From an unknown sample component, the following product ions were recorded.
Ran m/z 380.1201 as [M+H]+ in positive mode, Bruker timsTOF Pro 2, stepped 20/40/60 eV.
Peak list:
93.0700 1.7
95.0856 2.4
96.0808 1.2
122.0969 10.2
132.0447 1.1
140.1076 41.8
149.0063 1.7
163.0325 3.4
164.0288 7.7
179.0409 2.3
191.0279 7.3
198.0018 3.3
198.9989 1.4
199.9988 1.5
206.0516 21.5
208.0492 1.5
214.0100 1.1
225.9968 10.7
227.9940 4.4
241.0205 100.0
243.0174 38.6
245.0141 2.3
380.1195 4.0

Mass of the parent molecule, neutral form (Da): 379.1121
Suggest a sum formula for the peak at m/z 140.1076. C8H14NO+
What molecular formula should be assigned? C18H22ClN3O2S
Please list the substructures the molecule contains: amide; methoxy; secondary amine; benzene ring; piperidine; thiazole; aryl chloride
Top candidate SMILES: COc1ccc(-c2csc(NC(=O)CCC3CCNCC3)n2)cc1Cl
Name: N-[4-(3-chloro-4-methoxyphenyl)-1,3-thiazol-2-yl]-3-(piperidin-4-yl)propanamide
